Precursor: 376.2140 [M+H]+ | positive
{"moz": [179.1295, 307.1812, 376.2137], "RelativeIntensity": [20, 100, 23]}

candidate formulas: C22H25N5O (+2.2 ppm), C18H33NO5S (-3.3 ppm), C17H25F4N5 (+5.6 ppm), C16H29F4NO4 (+9.2 ppm); 43 CHNOPSFCl formulas within 10 ppm
formula: C22H25N5O
precursor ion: C22H26N5O+
fragments: 307.1812 C20H23N2O+, 179.1295 C9H15N4+
rdbe: 13
groups: amide; tertiary amine; benzene ring; piperidine
smiles: c1cccc(NC(=O)CN2CCC(Cn3ccnn3)CC2)c1-c1ccccc1
instrument: Bruker timsTOF Pro 2
collision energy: 20 eV
ccs: 195.5
